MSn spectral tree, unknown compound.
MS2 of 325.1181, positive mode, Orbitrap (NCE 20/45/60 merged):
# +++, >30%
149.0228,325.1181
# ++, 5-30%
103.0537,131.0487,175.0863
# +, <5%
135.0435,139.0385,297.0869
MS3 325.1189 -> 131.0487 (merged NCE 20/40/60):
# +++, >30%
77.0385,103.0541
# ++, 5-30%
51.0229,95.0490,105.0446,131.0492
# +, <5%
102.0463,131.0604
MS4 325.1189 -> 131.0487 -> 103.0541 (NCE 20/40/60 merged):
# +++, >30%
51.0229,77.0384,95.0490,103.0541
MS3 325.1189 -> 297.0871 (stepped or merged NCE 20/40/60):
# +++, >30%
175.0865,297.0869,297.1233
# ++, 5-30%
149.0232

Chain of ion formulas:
C18H17N2O4+ -(C2H4)-> C16H13N2O4+
1. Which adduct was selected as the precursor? [M+H]+
2. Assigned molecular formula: C18H16N2O4
3. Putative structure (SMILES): N#Cc1c(N2CCCCC2)cc(-c2ccc3c(c2)OCO3)oc1=O
